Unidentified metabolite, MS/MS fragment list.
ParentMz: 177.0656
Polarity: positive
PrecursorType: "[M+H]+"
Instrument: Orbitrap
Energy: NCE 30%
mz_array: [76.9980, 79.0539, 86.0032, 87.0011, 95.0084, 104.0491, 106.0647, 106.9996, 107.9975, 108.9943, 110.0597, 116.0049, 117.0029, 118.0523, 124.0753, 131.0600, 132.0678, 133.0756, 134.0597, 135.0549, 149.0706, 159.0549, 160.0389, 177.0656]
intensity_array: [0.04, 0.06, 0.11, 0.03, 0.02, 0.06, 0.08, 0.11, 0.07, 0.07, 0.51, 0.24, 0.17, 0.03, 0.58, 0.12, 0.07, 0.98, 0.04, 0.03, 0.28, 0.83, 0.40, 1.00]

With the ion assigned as [M+H]+, the free molecule has mass 177.0656 - 1.0073 = 176.0583.
At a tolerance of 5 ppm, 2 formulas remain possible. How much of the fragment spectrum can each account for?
C9H8N2O2 -1.4 ppm, 73%
C4H9ClN6 +3.4 ppm, 0%
Evidence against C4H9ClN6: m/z 133.0756 is matched only by C8H9N2+ from C9H8N2O2.
Assigned: C9H8N2O2; ppm error -1.4; rings + double bonds 7.
Breaking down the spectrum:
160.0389 C9H6NO2+, loss of ammonia (H3N)
159.0549 C9H7N2O+, loss of water (H2O)
149.0706 C8H9N2O+, loss of carbon monoxide (CO)
135.0549 C7H7N2O+, loss of C2H2O
133.0756 C8H9N2+, loss of carbon dioxide (CO2)
132.0678 C8H8N2+, loss of CHO2
131.0600 C8H7N2+, loss of formic acid (or H2O + CO) (CH2O2)
Record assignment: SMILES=Cc1ccn2ncc(C(=O)O)c2c1; formula=C9H8N2O2
